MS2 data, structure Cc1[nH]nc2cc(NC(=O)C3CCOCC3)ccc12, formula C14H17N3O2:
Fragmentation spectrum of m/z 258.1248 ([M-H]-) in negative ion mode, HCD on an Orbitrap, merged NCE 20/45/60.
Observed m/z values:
peak_mz	Abundance
258.1248	1000
172.0510	96
146.0718	650
145.0640	54
131.0483	32
118.0657	286
111.0446	21
